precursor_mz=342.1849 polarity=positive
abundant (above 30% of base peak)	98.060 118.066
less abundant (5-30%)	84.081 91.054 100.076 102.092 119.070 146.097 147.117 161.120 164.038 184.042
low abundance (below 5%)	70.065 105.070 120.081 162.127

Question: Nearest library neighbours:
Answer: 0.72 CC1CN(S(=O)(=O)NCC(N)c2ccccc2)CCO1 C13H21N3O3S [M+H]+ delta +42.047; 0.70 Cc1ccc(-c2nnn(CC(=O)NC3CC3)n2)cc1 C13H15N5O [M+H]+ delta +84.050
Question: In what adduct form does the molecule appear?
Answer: [M+H]+
Question: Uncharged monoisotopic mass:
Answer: 341.1773
Question: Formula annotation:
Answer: C16H27N3O3S
Question: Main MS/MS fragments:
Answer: 164.038 C5H10NO3S+; 161.120 C11H15N+; 146.097 C10H12N+; 118.066 C8H8N+; 102.092 C5H12NO+; 100.076 C5H10NO+; 98.060 C5H8NO+; 91.054 C7H7+
Question: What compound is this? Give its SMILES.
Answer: CC1CN(S(=O)(=O)NCC(N)c2ccc(C(C)C)cc2)CCO1
Question: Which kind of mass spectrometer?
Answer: Bruker timsTOF Pro 2
Question: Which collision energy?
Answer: 40 eV
Question: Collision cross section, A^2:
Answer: 190.8
